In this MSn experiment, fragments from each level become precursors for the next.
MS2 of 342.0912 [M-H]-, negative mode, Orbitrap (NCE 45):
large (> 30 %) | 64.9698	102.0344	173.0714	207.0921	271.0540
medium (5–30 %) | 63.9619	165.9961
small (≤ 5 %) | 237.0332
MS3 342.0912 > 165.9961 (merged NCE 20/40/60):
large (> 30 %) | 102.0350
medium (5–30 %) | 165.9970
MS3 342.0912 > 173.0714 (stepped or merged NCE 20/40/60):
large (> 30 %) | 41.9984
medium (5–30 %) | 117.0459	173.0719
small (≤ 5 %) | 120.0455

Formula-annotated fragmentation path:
C17H16N3O3S- -(C10H12N2O)-> C7H4NO2S-
C17H16N3O3S- -(C7H7NO2S)-> C10H9N2O-
1. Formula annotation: C17H17N3O3S
2. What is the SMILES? S(=O)(=O)(NCc1ccccc1)c1cccc(-c2nnc(CC)o2)c1
